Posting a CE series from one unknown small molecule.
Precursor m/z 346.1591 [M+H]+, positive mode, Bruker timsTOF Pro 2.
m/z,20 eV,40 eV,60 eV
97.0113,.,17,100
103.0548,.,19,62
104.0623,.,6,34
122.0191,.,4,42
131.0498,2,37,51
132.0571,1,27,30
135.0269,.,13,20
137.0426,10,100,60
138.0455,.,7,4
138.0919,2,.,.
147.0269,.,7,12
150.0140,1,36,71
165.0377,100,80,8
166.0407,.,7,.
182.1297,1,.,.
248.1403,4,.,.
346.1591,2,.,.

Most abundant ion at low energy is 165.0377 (C9H9OS+); at high energy it is 97.0113 (C5H5S+).
Fragments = 165.0377 C9H9OS+, 147.0269 C9H7S+, 137.0426 C8H9S+, 135.0269 C8H7S+, 132.0571 C7H6N3+, 122.0191 C7H6S+, 97.0113 C5H5S+
Formula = C18H23N3O2S
Smiles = Cc1ccsc1C1CC1C(=O)NC(c1nc(C2CC2)no1)C(C)C
